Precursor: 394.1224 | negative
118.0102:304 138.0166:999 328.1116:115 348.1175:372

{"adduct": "[M+HCOO]-", "neutral_mass": "349.1238", "formula": "C17H17F2N3O3", "fragments": "348.1175 C17H16F2N3O3-, 138.0166 C7H2F2N-, 118.0102 C7HFN-", "name": "(3aR,7aR)-2-(4-cyano-2,6-difluorobenzoyl)-N-methyl-octahydropyrano[3,4-c]pyrrole-7a-carboxamide", "smiles": "CNC(=O)C12CCOCC1CN(C(=O)c1c(F)cc(C#N)cc1F)C2", "instrument": "Bruker timsTOF Pro 2", "collision_energy": "20/40/60 eV combined", "ccs": "182.7"}
